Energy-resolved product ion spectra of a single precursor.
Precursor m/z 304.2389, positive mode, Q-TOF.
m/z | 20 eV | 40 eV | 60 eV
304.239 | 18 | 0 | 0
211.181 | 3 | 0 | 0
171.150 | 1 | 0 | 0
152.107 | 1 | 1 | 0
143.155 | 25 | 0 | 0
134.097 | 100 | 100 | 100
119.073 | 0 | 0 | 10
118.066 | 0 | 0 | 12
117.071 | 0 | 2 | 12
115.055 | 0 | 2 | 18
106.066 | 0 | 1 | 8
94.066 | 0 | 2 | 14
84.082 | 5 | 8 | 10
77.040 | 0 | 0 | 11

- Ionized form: [M+H]+
- Give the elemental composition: C18H29N3O
- Best-matching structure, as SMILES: CC(C)NC1CCCN(C(=O)C(C)(C)Nc2ccccc2)C1
